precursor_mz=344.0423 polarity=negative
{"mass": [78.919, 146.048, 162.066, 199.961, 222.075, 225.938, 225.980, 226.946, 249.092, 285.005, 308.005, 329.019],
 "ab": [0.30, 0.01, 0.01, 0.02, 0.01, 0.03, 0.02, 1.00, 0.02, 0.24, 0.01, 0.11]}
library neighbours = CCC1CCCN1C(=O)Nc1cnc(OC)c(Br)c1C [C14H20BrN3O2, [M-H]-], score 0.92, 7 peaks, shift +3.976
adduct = [M-H]-
formula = C13H17BrFN3O2
smiles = COc1ncc(NC(=O)N2CCC(CF)C2)c(C)c1Br
instrument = Bruker timsTOF Pro 2
collision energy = 40 eV
ccs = 173.4
